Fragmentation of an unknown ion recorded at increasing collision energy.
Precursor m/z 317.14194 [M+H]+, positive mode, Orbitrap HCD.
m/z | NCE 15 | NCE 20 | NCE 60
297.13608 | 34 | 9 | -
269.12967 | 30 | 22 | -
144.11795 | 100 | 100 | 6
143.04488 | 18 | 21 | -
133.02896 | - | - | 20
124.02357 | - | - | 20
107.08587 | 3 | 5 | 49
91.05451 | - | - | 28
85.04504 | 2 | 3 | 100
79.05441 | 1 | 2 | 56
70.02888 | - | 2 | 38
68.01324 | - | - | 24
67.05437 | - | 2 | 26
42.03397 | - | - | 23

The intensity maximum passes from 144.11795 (C8H15FN+) at low energy to 85.04504 (C5H6F+) at high energy.
- Which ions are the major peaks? 297.13608 C13H18FN4O3+; 144.11795 C8H15FN+; 107.08587 C8H11+; 85.04504 C5H6F+; 79.05441 C6H7+; 70.02888 C3H4NO+; 68.01324 C3H2NO+; 67.05437 C5H7+
- Neutral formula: C13H18F2N4O3
- Candidate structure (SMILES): CC(NC(=O)c1cn(CC(=O)O)nn1)C1CCC(F)(F)CC1
